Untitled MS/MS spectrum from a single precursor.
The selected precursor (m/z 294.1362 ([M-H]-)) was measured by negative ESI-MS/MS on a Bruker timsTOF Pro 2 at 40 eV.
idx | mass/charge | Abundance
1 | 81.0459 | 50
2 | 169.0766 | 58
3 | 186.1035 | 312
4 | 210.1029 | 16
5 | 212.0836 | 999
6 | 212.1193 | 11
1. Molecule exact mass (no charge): 295.1433
2. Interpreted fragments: 212.0836 C12H10N3O-; 186.1035 C11H12N3-; 169.0766 C11H9N2-; 81.0459 C4H5N2-
3. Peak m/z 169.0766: C11H9N2-
4. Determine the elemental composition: C16H17N5O
5. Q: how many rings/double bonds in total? 11
6. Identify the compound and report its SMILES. n1(C)cc(C(=O)Nc2cccc(-c3nc(C)c(C)[nH]3)c2)cn1
